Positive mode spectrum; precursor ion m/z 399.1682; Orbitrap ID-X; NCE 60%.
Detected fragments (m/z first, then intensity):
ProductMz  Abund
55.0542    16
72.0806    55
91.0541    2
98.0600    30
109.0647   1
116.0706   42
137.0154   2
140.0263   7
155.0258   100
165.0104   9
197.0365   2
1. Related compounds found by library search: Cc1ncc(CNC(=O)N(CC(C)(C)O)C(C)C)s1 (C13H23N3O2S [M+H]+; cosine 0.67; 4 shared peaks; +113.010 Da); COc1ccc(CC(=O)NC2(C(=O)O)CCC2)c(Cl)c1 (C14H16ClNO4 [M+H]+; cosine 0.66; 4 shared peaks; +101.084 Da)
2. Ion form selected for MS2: [M+H]+
3. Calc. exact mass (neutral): 398.1608
4. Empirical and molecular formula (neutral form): C19H27ClN2O5
5. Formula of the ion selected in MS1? C19H28ClN2O5+
6. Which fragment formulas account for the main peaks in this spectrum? 165.0104 C9H6ClO+, 155.0258 C8H8ClO+, 140.0263 C7H7ClN+, 116.0706 C5H10NO2+, 98.0600 C5H8NO+, 72.0806 C4H10N+, 55.0542 C4H7+
7. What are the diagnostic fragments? 72.0806 = valine immonium
8. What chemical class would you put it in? Hybrid peptides
9. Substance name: (S,S)-Valifenalate
10. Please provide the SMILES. COC(=O)CC(NC(=O)C(NC(=O)OC(C)C)C(C)C)c1ccc(Cl)cc1
